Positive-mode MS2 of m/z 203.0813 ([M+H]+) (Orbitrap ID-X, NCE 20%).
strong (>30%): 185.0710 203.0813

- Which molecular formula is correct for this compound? C11H10N2O2
- Annotated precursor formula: C11H11N2O2+
- Peak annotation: 185.0710 C11H9N2O+
- Contained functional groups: carboxylic acid, benzene ring, pyrazole
- Compound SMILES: Cc1cn(-c2ccccc2)nc1C(=O)O
